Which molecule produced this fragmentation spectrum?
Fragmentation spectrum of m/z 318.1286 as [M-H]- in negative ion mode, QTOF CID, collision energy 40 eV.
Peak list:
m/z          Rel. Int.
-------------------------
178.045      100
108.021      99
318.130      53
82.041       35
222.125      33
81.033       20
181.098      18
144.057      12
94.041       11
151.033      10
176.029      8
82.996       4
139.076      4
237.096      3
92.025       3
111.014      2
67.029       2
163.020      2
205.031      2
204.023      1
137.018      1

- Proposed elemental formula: C16H21N3O2S
- Identify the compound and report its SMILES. CCC1CC(C(=O)Nc2ccnn2Cc2ccsc2)CCO1
